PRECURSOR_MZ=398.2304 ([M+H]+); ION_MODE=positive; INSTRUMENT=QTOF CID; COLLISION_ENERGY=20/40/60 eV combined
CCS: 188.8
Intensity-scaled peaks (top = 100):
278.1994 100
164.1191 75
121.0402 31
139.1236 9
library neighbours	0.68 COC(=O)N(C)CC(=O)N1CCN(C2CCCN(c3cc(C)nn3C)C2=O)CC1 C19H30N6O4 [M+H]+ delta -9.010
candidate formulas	C20H27N7O2 (+1.3 ppm), C20H35N3OS2 (+2.4 ppm), C17H33F2N3O3S (+5.2 ppm); 50 CHNOPSFCl formulas within 10 ppm
formula	C20H27N7O2
smiles	Cc1cc(N2CCCC(N3CCN(C(=O)Nc4ccncc4)CC3)C2=O)n(C)n1
